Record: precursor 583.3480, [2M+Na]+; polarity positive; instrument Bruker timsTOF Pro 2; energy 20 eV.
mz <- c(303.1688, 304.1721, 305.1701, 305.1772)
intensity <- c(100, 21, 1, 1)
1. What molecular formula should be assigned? C15H24N2O3
2. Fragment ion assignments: 303.1688 C15H24N2NaO3+
